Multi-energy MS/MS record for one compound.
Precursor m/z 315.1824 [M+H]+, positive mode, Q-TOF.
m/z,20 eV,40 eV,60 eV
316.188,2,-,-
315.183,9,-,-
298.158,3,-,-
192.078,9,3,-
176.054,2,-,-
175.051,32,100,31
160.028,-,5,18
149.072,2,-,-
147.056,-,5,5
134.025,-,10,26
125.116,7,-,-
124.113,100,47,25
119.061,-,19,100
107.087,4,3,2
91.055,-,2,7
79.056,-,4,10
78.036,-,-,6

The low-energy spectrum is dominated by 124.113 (C8H14N+), the high-energy spectrum by 119.061 (C7H7N2+).
FRAGMENTS: 175.051 C9H7N2O2+, 160.028 C8H4N2O2+, 134.025 C7H4NO2+, 124.113 C8H14N+, 119.061 C7H7N2+
FORMULA: C17H22N4O2
SMILES: Cn1cc(-c2ccoc2C(=O)NC2CCC3(CC2)CC3N)cn1
